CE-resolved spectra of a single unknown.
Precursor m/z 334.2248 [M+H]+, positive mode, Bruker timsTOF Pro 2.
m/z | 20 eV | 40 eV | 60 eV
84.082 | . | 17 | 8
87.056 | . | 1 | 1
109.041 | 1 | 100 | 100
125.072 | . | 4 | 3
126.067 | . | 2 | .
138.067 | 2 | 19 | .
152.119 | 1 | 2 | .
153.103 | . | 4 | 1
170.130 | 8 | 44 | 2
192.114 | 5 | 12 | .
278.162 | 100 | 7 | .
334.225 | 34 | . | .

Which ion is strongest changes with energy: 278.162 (C13H20N5O2+) at the low end, 109.041 (C5H5N2O+) at the high end.
{"fragments": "278.162 C13H20N5O2+; 192.114 C10H14N3O+; 170.130 C8H16N3O+; 138.067 C6H8N3O+; 109.041 C5H5N2O+; 84.082 C5H10N+", "formula": "C17H27N5O2", "smiles": "Cc1cc(C(=O)N2CCC(N3CCNC3=O)CC2)nn1C(C)(C)C", "name": "1-[1-(1-tert-butyl-5-methyl-1H-pyrazole-3-carbonyl)piperidin-4-yl]imidazolidin-2-one"}
